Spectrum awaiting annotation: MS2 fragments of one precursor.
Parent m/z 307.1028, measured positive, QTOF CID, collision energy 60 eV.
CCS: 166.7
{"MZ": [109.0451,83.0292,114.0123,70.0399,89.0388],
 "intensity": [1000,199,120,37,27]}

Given [M+H]+, one obtains M = 307.1028 - 1.0073 = 306.0955 Da.
Mass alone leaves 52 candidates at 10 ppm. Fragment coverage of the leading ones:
C14H21ClFO2P +1.1 ppm, 100%
C14H15FN4OS +1.5 ppm, 100%
C11H13F3N4O3 +5.1 ppm, 100%
C13H19FO5S +5.9 ppm, 100%
C10H15FN4O6 -6.7 ppm, 100%
C14H15FN4OS and C11H13F3N4O3 explain the fragments about equally well. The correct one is C14H15FN4OS (+1.5 ppm, RDBE 9).
Assign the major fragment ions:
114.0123 C3H4N3S+, loss of C11H12FNO
109.0451 C7H6F+, loss of C7H10N4OS; fluorobenzyl
70.0399 C2H4N3+, loss of C12H12FNOS
Substructures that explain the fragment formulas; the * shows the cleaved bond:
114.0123 *CSc1nnc[nH]1
109.0451 *Cc1ccccc1F
70.0399 *c1nnc[nH]1
Output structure n1c[nH]c(SCC(=O)N(Cc2ccccc2F)C2CC2)n1, formula C14H15FN4OS.
